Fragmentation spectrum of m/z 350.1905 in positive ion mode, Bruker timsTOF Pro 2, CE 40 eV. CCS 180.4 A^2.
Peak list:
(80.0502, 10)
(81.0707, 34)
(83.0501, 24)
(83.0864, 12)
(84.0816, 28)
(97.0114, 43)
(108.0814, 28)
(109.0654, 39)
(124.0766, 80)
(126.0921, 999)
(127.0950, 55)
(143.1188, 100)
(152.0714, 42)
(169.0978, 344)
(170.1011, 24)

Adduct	[M+H]+
Formula	C18H27N3O2S
Smiles	NC(=O)CC1CCCN(C(=O)NCC2(c3cccs3)CCCC2)C1
Name	3-(carbamoylmethyl)-N-{[1-(thiophen-2-yl)cyclopentyl]methyl}piperidine-1-carboxamide
